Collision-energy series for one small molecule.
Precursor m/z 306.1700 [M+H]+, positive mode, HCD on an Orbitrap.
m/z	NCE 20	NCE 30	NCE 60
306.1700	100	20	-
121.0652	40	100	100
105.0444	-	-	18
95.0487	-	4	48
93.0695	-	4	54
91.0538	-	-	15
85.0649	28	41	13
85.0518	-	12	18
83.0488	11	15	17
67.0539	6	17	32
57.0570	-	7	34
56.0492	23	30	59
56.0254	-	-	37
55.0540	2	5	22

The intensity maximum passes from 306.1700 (C17H24NO4+) at low energy to 121.0652 (C8H9O+) at high energy.
Q: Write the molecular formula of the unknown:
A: C17H23NO4
Q: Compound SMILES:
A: CC(Oc1ccccc1)C(=O)N1CC(OCC2CCOC2)C1
